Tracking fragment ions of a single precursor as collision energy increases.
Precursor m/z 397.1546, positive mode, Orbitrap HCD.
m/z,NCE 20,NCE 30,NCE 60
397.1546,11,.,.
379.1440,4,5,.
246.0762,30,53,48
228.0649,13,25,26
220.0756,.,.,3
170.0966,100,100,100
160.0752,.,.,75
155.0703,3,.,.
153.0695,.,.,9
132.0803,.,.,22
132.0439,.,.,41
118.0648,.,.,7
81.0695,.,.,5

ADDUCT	[M+H]+
FRAGMENTS	228.0649 C13H10NO3+, 170.0966 C12H12N+, 160.0752 C10H10NO+, 132.0439 C8H6NO+
FORMULA	C25H20N2O3
SMILES	O=C(Nc1ccccc1-c1ccccc1)c1c(O)c2cccc3c2n(c1=O)CCC3
